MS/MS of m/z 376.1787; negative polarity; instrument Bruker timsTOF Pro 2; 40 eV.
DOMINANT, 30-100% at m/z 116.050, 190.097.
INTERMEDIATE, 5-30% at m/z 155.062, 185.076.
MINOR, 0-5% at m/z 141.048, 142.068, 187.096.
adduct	[M-H]-
formula	C21H23N5O2
smiles	O=C(c1cc2ccccc2[nH]1)N1CCOC(c2ccnc(N3CCCC3)n2)C1
